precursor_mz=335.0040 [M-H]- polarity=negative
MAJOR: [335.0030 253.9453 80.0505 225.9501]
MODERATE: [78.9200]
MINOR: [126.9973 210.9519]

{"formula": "C14H13BrN2O3", "smiles": "N#CC1(C(=O)NCc2cc(Br)c3c(c2)OCO3)CCC1", "instrument": "Bruker timsTOF Pro 2", "collision_energy": "20 eV", "ccs": "173.0"}
